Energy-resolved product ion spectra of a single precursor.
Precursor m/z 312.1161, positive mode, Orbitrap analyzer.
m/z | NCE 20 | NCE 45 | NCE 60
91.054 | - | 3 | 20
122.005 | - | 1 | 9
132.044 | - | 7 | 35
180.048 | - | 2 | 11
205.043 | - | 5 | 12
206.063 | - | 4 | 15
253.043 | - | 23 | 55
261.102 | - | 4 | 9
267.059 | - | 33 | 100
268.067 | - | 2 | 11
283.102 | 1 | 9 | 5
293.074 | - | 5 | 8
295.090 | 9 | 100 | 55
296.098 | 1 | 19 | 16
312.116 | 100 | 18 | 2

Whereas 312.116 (C17H18N3OS+) is the most intense fragment under gentle conditions, 267.059 (C15H11N2OS+) prevails under harsh ones.
Identify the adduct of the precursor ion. [M+H]+
Peak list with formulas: 296.098 C17H16N2OS+; 295.090 C17H15N2OS+; 268.067 C15H12N2OS+; 267.059 C15H11N2OS+; 253.043 C14H9N2OS+; 205.043 C10H9N2OS+; 91.054 C7H7+
Which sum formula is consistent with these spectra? C17H17N3OS
Can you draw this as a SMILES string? Nn1c(Cc2ccccc2)nc2sc3c(c2c1=O)CCCC3
